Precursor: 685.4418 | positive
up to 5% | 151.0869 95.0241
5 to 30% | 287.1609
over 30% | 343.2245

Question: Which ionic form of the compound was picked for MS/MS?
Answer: [2M+H]+
Question: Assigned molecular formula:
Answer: C18H26N6O
Question: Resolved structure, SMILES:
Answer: Cc1ccc(NC2CCN(C(=O)c3cnn(C(C)(C)C)c3)CC2)nn1
Question: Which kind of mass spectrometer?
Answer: Bruker timsTOF Pro 2
Question: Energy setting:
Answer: 40 eV
Question: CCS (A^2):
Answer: 269.3
